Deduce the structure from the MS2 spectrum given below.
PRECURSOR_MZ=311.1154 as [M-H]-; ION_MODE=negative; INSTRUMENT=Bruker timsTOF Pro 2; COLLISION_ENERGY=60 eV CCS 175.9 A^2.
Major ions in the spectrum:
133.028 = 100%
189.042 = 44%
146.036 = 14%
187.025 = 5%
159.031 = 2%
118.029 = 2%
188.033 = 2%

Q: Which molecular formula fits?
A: C16H16N4O3
Q: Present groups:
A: amide; methoxy; benzene ring; pyridine; imidazole
Q: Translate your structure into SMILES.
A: c1ccc(OC)cc1CN(C)C(=O)c1cnc2[nH]c(=O)[nH]c2c1
